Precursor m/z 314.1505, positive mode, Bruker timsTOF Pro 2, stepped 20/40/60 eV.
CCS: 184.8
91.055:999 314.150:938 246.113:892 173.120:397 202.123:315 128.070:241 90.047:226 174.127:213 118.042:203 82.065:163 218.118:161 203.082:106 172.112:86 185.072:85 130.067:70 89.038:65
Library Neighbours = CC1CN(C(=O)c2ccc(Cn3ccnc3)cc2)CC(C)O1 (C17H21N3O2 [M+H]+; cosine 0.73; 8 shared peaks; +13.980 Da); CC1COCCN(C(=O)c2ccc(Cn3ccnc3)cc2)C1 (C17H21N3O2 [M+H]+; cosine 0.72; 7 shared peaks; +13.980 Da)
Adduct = [M+H]+
Neutral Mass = 313.1426
Candidate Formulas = C9H21ClFN7O2 (+0.9 ppm), C17H19N3O3 (+1.9 ppm), C14H26ClF2NS (-3.3 ppm), C14H23ClF3NO (+3.8 ppm), C12H25FNO5P (-7.1 ppm); 35 CHNOPSFCl formulas within 10 ppm
Formula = C17H19N3O3
Fragments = 246.113 C14H16NO3+, 173.120 C12H15N+, 91.055 C7H7+
Smiles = O=C(O)C1CCCCN1C(=O)c1ccc(Cn2ccnc2)cc1
